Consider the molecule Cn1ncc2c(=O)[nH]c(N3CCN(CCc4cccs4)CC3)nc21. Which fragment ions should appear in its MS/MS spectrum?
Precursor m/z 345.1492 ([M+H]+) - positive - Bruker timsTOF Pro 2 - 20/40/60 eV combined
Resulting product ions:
**Dominant [> 30 %]** 111.0269 [C6H7S+],149.0465 [C6H5N4O+],192.0888 [C8H10N5O+],218.1044 [C10H12N5O+],247.1308 [C11H15N6O+],345.1500 [C16H21N6OS+]
**Intermediate [5–30 %]** 77.0391,154.0693 [C8H12NS+]
Ion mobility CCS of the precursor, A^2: 184.3
